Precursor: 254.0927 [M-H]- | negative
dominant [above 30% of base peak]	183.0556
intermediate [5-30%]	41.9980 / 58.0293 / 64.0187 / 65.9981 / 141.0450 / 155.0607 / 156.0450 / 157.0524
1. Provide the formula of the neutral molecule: C14H13N3O2
2. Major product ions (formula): 183.0556 C11H7N2O-; 156.0450 C10H6NO-; 155.0607 C10H7N2-; 58.0293 C2H4NO-; 41.9980 CNO-
3. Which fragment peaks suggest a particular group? 41.9980 = cyanate
4. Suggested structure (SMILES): CC(=O)N1CC(C#N)C2(C1)C(=O)Nc1ccccc12
5. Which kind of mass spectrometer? Orbitrap ID-X
6. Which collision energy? NCE 60
